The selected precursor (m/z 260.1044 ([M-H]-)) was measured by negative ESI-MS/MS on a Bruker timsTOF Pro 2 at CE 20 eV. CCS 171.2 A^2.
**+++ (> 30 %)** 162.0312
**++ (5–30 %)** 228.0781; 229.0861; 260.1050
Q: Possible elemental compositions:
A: C13H15N3O3 (+1.3 ppm), C8H18F3N3OS (-2.3 ppm), C9H19F3NO2P (+4.3 ppm), C8H15F4N3O2 (+6.3 ppm); 15 CHNOPSFCl formulas within 10 ppm
Q: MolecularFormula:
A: C13H15N3O3
Q: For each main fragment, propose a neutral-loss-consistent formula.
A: 229.0861 C12H11N3O2-; 228.0781 C12H10N3O2-; 162.0312 C7H4N3O2-
Q: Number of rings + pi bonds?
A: 8
Q: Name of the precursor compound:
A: 4-(4-methoxy-3-methylbut-2-en-1-yl)-3-(pyridin-4-yl)-4,5-dihydro-1,2,4-oxadiazol-5-one
Q: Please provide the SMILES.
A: n1ccc(-c2noc(=O)n2CC=C(C)COC)cc1
